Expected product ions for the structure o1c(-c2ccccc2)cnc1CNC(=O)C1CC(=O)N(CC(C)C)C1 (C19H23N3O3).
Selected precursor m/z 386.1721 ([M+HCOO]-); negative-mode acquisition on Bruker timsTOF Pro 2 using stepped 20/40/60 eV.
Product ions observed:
1) 65.9974 = 10
2) 102.0340 = 6
3) 144.0449 = 56
4) 340.1680 = 100
Ion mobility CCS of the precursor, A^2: 193.7
